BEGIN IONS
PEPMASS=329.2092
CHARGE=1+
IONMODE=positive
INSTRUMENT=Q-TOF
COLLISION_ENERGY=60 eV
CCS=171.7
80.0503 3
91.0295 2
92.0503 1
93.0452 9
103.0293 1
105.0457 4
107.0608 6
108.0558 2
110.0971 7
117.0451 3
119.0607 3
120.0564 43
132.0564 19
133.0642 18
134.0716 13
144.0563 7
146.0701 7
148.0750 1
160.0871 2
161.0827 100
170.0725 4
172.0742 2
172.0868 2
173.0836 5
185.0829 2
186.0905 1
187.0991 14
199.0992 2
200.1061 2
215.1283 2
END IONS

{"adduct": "[M+H]+", "formula": "C17H24N6O", "smiles": "C1(N2CCCC2C(N)=O)CCN(c2nccn3nc(C)cc23)CC1"}
